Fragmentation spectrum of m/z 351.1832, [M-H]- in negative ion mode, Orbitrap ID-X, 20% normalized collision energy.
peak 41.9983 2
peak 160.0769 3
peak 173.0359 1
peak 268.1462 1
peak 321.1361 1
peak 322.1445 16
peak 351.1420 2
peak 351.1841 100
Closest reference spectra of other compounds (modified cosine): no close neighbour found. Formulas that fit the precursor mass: C12H26ClFN8O (+0.7 ppm), C20H24N4O2 (+1.6 ppm), C12H25F5N4O2 (+2.0 ppm), C17H28ClF3N2 (+3.3 ppm), C15H25ClN8 (+4.0 ppm); 20 CHNOPSFCl formulas within 5 ppm. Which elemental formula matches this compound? C20H24N4O2. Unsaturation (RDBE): 11. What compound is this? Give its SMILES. Cn1nc2c(c1CNC(=O)c1cccc(C(=O)NC3CC3)c1)CCCC2.
